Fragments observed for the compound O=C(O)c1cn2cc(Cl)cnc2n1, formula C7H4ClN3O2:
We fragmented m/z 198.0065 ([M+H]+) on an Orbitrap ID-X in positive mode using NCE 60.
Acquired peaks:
mz,intensity,formula
72.9837,100,
82.0286,37,
85.9790,29,
90.0103,34,
97.9790,51,
99.9946,28,
107.0238,23,
115.0056,35,
117.0320,15,C6H3N3+
124.9899,38,
131.0005,78,
143.0005,16,
152.0008,39,C6H3ClN3+
154.0164,50,C6H5ClN3+
170.0115,41,C6H5ClN3O+
198.0063,62,C7H5ClN3O2+
